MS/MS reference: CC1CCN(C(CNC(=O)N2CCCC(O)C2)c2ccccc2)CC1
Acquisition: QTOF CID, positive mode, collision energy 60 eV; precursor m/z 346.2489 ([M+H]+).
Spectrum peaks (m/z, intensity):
strong (>30%): 84.082 [C5H10N+] 120.082 [C8H10N+]
medium (5-30%): 82.066 [C5H8N+] 85.065 [C5H9O+] 100.113 [C6H14N+] 103.055 [C8H7+] 111.045 [C6H7O2+] 128.051 [C9H6N+] 128.072 [C6H10NO2+]
weak (<5%): 67.055 [C5H7+] 77.039 [C6H5+] 82.030 [C4H4NO+] 91.055 [C7H7+] 92.050 [C6H6N+] 110.061 [C6H8NO+]
Collision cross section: 186.1
